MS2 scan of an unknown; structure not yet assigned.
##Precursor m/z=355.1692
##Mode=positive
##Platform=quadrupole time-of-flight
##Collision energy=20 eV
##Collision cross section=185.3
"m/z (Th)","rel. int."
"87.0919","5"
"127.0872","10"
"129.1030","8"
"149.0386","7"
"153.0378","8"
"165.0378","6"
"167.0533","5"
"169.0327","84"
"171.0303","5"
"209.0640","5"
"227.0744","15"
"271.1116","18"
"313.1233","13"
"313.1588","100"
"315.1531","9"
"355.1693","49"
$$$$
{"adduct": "[M+H]+", "neutral_mass": "354.1613", "precursor_ion": "C17H27N2O4S+", "fragments": "313.1588 C15H25N2O3S+; 271.1116 C12H19N2O3S+; 169.0327 C8H9O2S+", "neutral_losses": "C2H2O (ketene) to 313.1588", "formula": "C17H26N2O4S", "rdbe": "6", "groups": "amide; sulfonamide; benzene ring; piperazine", "smiles": "CCCOc1cc(C)c(C)cc1S(=O)(=O)N1CCN(C(C)=O)CC1"}
